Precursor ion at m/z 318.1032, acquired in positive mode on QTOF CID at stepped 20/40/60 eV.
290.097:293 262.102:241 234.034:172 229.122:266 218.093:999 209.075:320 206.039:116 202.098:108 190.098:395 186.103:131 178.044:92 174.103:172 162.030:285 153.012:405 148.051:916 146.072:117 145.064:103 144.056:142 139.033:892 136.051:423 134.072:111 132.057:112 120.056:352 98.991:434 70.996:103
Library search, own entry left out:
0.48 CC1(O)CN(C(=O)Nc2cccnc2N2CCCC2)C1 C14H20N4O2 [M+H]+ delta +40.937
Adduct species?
[M+H]+
State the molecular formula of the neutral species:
C14H15N5O2S
Write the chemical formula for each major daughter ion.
218.093 C11H12N3O2+, 148.051 C7H6N3O+, 136.051 C6H6N3O+
Give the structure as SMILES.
Cc1nnsc1C(=O)N1CC(C)(C)C(=O)Nc2ccncc21
